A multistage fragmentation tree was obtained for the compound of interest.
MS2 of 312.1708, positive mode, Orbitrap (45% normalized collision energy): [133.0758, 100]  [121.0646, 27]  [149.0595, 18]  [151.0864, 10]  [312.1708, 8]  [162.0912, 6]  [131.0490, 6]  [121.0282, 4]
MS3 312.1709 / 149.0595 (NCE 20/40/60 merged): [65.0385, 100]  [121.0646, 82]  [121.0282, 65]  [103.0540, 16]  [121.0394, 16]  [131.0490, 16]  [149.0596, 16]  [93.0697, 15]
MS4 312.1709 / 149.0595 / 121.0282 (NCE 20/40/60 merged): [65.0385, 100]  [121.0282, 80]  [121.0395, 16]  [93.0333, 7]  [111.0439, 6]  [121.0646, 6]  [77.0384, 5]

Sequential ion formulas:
C18H22N3O2+, minus C9H13N3 gives C9H9O2+, minus C2H4 gives C7H5O2+
Precursor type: [M+H]+. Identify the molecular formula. C18H21N3O2. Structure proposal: CCOc1ccccc1C(=O)N(C)C1CN(c2ccccn2)C1.
